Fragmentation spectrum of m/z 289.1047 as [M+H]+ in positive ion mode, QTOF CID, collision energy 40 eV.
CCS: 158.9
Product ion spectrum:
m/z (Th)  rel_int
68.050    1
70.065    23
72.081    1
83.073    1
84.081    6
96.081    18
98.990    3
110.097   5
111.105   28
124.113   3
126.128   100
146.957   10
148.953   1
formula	C12H20N2O2S2
smiles	CC(C)(CN1CCCC1)NS(=O)(=O)c1cccs1
